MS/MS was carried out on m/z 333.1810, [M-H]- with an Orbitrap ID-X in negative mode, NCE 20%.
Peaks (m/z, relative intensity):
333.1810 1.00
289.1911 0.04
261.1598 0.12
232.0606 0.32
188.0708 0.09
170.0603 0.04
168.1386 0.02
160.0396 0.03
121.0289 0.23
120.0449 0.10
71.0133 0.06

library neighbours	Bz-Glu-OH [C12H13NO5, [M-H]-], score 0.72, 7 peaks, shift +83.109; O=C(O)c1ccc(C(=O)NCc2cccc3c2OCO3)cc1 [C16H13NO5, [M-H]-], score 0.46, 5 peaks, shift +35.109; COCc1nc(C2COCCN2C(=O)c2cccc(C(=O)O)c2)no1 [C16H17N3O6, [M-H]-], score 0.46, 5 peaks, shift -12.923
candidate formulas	C12H27N6O3P (+0.2 ppm), C16H28F2N2OS (-2.3 ppm), C18H29ClF2O (+2.3 ppm), C18H26N2O4 (-2.9 ppm); 13 CHNOPSFCl formulas within 5 ppm
formula	C18H26N2O4
groups	carboxylic acid; amide; benzene ring
smiles	CCCN(CCC)C(=O)C(CCC(=O)O)NC(=O)c1ccccc1
name	proglumide
